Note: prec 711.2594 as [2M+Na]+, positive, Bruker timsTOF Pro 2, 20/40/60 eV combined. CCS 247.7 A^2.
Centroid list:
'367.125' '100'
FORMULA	C16H19F3N2O3
